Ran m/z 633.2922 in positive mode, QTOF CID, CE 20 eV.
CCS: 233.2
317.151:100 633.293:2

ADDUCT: [2M+H]+
FORMULA: C17H20N2O4
FRAGMENTS: 317.151 C17H21N2O4+
